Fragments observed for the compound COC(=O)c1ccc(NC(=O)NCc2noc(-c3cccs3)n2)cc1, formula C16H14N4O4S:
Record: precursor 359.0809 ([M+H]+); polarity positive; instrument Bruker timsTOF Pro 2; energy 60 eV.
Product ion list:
ProductMz	relative abundance	Annotation
110.990	999
93.058	363	C6H7N+
120.044	296	C7H6NO+
152.070	229	C8H10NO2+
122.060	189	C7H8NO+
103.018	173	C7H3O+
135.014	134
92.050	126	C6H6N+
CCS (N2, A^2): 188.6
